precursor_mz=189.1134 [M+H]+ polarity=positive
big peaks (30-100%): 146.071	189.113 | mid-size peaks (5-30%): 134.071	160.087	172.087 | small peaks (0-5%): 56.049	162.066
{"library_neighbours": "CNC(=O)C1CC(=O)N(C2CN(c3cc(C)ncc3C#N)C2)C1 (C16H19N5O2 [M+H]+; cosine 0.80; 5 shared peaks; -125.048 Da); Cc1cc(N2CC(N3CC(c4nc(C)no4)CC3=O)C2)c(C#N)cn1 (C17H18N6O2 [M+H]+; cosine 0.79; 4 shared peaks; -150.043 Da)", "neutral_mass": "188.1062", "candidate_formulas": "C10H12N4 (-0.4 ppm)", "formula": "C10H12N4", "fragments": "172.087 C10H10N3+; 160.087 C9H10N3+; 146.071 C8H8N3+; 134.071 C7H8N3+", "rdbe": "7", "smiles": "NC1CN(c2nc3ccccc3[nH]2)C1", "instrument": "Orbitrap ID-X", "collision_energy": "20% (normalized)"}
